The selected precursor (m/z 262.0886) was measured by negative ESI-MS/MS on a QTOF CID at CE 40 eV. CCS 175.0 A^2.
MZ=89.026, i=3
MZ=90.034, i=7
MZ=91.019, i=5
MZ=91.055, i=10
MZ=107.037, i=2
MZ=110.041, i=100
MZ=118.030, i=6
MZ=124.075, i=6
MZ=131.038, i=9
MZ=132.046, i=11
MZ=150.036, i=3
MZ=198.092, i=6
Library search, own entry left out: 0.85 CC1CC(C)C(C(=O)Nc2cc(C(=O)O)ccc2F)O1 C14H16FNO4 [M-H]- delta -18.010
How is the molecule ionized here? [M-H]-
Which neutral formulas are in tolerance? C14H14FNO3 (+0.4 ppm), C12H16F3NS (+1.2 ppm), C7H14FN7OS (-2.2 ppm), C11H15F2NO4 (-3.9 ppm), C12H14ClN5 (+8.0 ppm); 20 CHNOPSFCl formulas within 10 ppm
Identify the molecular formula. C14H14FNO3
Any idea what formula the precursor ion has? C14H13FNO3-
Chemical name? 3-[2-(cyclopent-2-en-1-yl)acetamido]-4-fluorobenzoic acid
Inferred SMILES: O=C(CC1C=CCC1)Nc1cc(C(=O)O)ccc1F
